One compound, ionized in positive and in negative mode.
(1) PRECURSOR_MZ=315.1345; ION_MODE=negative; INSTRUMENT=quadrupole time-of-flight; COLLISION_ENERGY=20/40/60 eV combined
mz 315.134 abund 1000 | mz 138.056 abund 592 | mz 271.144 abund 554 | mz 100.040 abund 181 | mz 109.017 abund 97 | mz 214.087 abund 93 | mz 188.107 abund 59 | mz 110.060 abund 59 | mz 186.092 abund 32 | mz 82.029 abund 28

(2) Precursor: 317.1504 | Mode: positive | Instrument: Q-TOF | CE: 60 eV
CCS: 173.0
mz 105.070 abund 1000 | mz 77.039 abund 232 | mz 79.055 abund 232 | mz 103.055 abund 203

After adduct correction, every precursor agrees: 316.1418 from 315.1345 as [M-H]-; 316.1431 from 317.1504 as [M+H]+.
FORMULA: C17H20N2O4
FRAGMENTS: from the [M-H]- precursor, 271.144 C16H19N2O2-, 214.087 C13H12NO2-, 138.056 C7H8NO2-, 109.017 C5H3NO2-, 100.040 C4H6NO2-
SMILES: C1C(C(=O)NC2(C(=O)O)CC2)CC(=O)N1Cc1ccc(C)cc1
